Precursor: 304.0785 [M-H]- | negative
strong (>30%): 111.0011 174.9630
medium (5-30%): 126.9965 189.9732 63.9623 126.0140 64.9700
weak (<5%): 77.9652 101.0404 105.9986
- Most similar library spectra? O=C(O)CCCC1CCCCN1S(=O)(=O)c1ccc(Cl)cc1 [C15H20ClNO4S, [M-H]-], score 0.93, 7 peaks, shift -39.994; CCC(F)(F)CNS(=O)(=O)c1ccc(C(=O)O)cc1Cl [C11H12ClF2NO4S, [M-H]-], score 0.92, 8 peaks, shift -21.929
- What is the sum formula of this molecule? C13H20ClNO3S
- Output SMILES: CC(C)(C)C(CCO)NS(=O)(=O)c1cccc(Cl)c1
- Which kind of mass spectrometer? Bruker timsTOF Pro 2
- Which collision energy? 60 eV
- CCS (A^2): 166.3
